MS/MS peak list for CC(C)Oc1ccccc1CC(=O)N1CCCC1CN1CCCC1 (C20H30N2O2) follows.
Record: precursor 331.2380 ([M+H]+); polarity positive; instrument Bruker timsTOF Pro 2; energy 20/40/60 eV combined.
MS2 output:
Abundant (> 30 %) | 331.2400	260.1651	218.1184
Less abundant (5–30 %) | 84.0811	217.1108	107.0496	200.1082
Low abundance (≤ 5 %) | 135.0446
